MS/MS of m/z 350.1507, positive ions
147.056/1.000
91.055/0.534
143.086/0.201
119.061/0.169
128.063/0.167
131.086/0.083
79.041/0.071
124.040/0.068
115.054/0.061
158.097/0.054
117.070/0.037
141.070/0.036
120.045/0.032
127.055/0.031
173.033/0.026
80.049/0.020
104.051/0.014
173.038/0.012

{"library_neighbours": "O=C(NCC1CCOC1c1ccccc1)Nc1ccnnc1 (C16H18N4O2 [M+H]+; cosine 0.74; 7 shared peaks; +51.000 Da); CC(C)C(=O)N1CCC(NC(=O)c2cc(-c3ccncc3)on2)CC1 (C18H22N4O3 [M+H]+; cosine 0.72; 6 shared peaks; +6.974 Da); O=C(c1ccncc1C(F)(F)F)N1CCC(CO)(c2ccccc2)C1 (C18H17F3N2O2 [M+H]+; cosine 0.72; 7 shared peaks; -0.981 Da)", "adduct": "[M+H]+", "formula": "C20H19N3O3", "smiles": "O=C(c1cc(-c2ccncc2)on1)N1CCC(CO)(c2ccccc2)C1", "name": "{3-phenyl-1-[5-(pyridin-4-yl)-1,2-oxazole-3-carbonyl]pyrrolidin-3-yl}methanol", "instrument": "Bruker timsTOF Pro 2", "collision_energy": "40 eV", "ccs": "198.9"}
